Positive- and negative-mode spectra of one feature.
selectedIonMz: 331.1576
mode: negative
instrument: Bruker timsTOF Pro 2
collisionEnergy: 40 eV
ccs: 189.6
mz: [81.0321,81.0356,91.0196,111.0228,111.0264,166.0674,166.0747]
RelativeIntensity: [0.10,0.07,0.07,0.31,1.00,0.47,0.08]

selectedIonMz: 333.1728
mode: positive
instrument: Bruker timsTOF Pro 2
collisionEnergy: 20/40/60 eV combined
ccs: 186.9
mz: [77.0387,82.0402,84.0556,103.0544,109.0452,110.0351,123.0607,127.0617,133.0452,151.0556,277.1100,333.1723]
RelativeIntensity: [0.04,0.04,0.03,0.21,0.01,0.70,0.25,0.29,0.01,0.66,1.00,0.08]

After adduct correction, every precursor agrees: 332.1649 from 331.1576 as [M-H]-; 332.1655 from 333.1728 as [M+H]+.
formula: C17H21FN4O2
fragments: from the [M+H]+ precursor, 277.1100 C13H14FN4O2+; 151.0556 C9H8FO+; 127.0617 C4H7N4O+; 123.0607 C8H8F+; 110.0351 C4H4N3O+
smiles: CC(C)(C)n1cc(NC(=O)NC2CCOc3ccc(F)cc32)cn1
